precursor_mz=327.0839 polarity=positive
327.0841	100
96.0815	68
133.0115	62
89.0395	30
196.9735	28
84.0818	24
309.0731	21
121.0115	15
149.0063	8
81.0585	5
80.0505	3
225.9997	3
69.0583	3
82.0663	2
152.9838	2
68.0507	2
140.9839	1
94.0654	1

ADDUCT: [M+H]+
FORMULA: C14H18N2O3S2
FRAGMENTS: 309.0731 C14H17N2O2S2+; 196.9735 C8H5O2S2+; 133.0115 C8H5S+; 96.0815 C6H10N+; 84.0818 C5H10N+; 81.0585 C5H7N+; 80.0505 C5H6N+
NEUTRAL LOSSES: H2O (water) to 309.0731
GROUPS: alcohol, tertiary amine, sulfonamide, benzene ring, pyrrolidine, thiophene
SMILES: CN1CCC(O)(CNS(=O)(=O)c2cc3ccccc3s2)C1
INSTRUMENT: Bruker timsTOF Pro 2
COLLISION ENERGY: 20/40/60 eV combined
CCS: 178.1
